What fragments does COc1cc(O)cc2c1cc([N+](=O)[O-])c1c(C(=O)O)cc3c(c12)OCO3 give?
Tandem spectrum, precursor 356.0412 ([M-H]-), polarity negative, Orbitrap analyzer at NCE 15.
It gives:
major (over 30%)	310.0482 [C17H10O6-]
moderate (5 to 30%)	266.0585 [C16H10O4-] 282.0533 [C16H10O5-] 356.0414 [C17H10NO8-]
minor (up to 5%)	269.0456 [C15H9O5-]
